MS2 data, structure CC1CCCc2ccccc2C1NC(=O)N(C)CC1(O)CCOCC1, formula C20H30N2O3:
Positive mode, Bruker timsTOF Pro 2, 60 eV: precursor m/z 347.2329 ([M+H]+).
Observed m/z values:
Tall [over 30%]	117.0707 [C9H9+]
Medium [5 to 30%]	115.0552 [C9H7+], 97.0656 [C6H9O+], 91.0551 [C7H7+], 128.1075 [C7H14NO+]
Short [up to 5%]	110.0971 [C7H12N+], 131.0864 [C10H11+], 79.0549 [C6H7+], 98.0974 [C6H12N+], 82.0658 [C5H8N+], 129.0706 [C10H9+]
